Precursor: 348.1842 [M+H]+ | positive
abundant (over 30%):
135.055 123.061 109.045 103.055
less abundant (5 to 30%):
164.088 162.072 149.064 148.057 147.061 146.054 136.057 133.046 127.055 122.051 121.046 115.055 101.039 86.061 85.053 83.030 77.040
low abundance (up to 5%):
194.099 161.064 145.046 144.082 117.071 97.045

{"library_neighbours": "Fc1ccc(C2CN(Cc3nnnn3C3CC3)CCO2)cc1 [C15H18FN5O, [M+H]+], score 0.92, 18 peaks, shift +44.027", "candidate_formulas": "C16H27ClFN3O2 (-1.9 ppm), C17H22FN5O2 (+3.4 ppm), C9H27ClFN9S (-3.9 ppm), C18H31Cl2NO (-3.9 ppm), C14H28F3NO3S (+7.8 ppm); 37 CHNOPSFCl formulas within 10 ppm", "formula": "C17H22FN5O2", "smiles": "n1nnn(CC(=O)N2CCOC(c3ccc(F)cc3)C2)c1C(C)(C)C", "instrument": "Bruker timsTOF Pro 2", "collision_energy": "60 eV", "ccs": "191.1"}
